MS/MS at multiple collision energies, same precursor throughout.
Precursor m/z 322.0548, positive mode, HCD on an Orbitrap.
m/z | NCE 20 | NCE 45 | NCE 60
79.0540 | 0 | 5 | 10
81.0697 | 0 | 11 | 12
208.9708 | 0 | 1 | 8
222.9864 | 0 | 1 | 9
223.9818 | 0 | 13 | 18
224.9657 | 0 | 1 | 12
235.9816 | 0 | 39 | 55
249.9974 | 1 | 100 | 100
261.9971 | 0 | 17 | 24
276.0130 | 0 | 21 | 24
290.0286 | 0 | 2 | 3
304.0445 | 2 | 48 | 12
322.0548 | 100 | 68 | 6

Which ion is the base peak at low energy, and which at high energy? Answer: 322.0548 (C14H17BrN3O+) and 249.9974 (C10H9BrN3+), respectively.
Adduct: [M+H]+
Fragments: 304.0445 C14H15BrN3+, 276.0130 C12H11BrN3+, 261.9971 C11H9BrN3+, 249.9974 C10H9BrN3+, 235.9816 C9H7BrN3+, 223.9818 C8H7BrN3+, 81.0697 C6H9+, 79.0540 C6H7+
Formula: C14H16BrN3O
Smiles: n1c(N2CCCC(CO)C2)ncc2cc(Br)ccc12
Name: [1-(6-bromoquinazolin-2-yl)piperidin-3-yl]methanol
